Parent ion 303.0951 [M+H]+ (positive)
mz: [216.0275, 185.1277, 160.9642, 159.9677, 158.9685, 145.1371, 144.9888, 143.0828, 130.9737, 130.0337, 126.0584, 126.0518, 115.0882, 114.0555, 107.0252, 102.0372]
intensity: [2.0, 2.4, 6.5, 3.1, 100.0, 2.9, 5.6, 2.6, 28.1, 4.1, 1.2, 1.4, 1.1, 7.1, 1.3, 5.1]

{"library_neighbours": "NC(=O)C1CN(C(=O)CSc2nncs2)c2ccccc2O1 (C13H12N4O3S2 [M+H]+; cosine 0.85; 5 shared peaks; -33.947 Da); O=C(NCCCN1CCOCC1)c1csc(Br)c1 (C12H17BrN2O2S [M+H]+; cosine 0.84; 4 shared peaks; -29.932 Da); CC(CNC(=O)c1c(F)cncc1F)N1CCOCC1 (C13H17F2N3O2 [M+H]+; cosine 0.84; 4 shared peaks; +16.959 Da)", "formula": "C11H18N4O2S2", "fragments": "158.9685 C4H3N2OS2+, 130.9737 C3H3N2S2+, 130.0337 C5H8NOS+, 114.0555 C5H8NO2+, 102.0372 C4H8NS+", "groups": "amide; thioether", "smiles": "CCN(CC(=O)NC(C)C)C(=O)CSc1nncs1", "name": "2-[N-ethyl-2-(1,3,4-thiadiazol-2-ylsulfanyl)acetamido]-N-(propan-2-yl)acetamide", "instrument": "Bruker timsTOF Pro 2", "collision_energy": "40 eV", "ccs": "166.4"}
